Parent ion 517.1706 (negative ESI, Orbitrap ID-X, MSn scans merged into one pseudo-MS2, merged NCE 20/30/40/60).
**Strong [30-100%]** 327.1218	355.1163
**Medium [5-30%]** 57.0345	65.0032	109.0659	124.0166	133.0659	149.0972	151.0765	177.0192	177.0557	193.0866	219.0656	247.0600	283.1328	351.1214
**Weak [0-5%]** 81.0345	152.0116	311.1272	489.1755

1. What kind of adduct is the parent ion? [M-H]-
2. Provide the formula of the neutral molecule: C26H30O11
3. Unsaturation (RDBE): 12
